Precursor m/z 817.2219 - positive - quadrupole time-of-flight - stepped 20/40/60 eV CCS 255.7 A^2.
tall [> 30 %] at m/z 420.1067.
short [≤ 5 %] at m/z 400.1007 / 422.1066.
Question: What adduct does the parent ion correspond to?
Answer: [2M+Na]+
Question: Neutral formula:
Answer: C19H21F2NO4S
